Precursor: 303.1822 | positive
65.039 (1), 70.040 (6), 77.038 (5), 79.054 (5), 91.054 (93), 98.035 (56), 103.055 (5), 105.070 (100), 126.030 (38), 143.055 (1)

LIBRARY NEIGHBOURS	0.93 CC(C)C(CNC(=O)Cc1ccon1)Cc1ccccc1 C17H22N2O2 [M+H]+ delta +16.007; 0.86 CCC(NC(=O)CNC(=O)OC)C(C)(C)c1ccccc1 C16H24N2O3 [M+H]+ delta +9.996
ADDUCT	[M+H]+
FORMULA	C16H22N4O2
FRAGMENTS	126.030 C4H4N3O2+; 105.070 C8H9+; 98.035 C3H4N3O+; 91.054 C7H7+; 70.040 C2H4N3+
SMILES	CC(C)(C)C(Cc1ccccc1)NC(=O)Cn1cn[nH]c1=O
NAME	N-(3,3-dimethyl-1-phenylbutan-2-yl)-2-(5-oxo-4,5-dihydro-1H-1,2,4-triazol-4-yl)acetamide
INSTRUMENT	Bruker timsTOF Pro 2
COLLISION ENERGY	40 eV
CCS	168.9
